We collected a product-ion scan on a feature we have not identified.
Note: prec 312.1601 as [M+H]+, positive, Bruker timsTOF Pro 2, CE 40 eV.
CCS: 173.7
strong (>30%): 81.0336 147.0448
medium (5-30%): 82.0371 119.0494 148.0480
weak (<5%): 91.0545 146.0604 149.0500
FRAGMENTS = 147.0448 C9H7O2+; 119.0494 C8H7O+; 81.0336 C5H5O+
FORMULA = C19H21NO3
GROUPS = amide; benzene ring; furan
SMILES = O=C(c1ccc2c(c1)CCO2)N(Cc1ccco1)C1CCCC1
